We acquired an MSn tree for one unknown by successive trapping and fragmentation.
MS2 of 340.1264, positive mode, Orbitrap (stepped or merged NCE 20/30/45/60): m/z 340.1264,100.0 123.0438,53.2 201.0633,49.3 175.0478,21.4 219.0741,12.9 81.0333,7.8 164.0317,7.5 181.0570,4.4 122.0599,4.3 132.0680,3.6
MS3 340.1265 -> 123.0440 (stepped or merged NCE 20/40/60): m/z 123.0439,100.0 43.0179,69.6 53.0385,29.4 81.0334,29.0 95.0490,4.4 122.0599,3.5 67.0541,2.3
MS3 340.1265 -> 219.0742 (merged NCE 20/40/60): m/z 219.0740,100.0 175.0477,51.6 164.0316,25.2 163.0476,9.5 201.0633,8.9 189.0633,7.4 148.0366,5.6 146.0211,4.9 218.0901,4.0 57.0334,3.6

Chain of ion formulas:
C16H17F3N3O2+ -(C9H10F3N3)-> C7H7O2+
Adduct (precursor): [M+H]+. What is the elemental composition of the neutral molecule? C16H16F3N3O2. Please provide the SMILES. Cc1cc(C(=O)NC2CN(c3cc(C(F)(F)F)ccn3)C2)c(C)o1.
